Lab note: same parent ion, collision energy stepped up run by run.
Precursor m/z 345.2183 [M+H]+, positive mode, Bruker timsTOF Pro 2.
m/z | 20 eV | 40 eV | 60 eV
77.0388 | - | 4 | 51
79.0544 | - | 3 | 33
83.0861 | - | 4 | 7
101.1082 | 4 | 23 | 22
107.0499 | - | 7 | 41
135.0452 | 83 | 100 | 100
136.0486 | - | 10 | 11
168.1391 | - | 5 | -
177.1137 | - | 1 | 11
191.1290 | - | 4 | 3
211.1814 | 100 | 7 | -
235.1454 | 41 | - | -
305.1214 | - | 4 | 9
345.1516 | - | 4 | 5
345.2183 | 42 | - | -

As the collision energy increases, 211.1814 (C12H23N2O+) gives way to 135.0452 (C8H7O2+) as the dominant ion.
What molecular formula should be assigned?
C20H28N2O3
Please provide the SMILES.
Cc1cc(C(=O)N2CCCN(C(=O)CC3CCCC3)CC2)ccc1O
Any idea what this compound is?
2-cyclopentyl-1-[4-(4-hydroxy-3-methylbenzoyl)-1,4-diazepan-1-yl]ethan-1-one
